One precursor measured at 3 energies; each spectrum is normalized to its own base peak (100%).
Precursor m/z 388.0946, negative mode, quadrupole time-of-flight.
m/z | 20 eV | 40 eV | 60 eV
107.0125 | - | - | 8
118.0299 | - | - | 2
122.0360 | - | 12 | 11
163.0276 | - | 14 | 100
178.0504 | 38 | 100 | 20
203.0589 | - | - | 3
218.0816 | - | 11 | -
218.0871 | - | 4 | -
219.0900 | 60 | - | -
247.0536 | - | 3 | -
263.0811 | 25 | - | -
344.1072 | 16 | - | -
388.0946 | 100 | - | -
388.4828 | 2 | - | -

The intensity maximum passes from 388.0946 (C20H19ClNO5-) at low energy to 163.0276 (C8H5NO3-) at high energy.
Give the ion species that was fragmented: [M-H]-. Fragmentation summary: 344.1072 C19H19ClNO3-, 219.0900 C12H13NO3-, 218.0816 C12H12NO3-, 178.0504 C9H8NO3-, 163.0276 C8H5NO3-. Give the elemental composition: C20H20ClNO5. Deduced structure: COc1cc(C(=O)N2CCC(C(=O)O)C2)ccc1OCc1ccc(Cl)cc1.
